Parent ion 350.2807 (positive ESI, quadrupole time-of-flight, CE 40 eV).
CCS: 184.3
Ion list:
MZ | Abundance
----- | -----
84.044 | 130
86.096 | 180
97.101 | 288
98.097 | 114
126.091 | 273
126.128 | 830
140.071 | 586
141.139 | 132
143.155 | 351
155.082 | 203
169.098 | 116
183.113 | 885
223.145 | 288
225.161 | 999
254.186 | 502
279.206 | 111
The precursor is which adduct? [M+H]+
Which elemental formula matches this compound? C20H35N3O2
Write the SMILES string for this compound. CCC1CN(C)CCCN1C(=O)C1CC(=O)N(C2CCCCCC2)C1
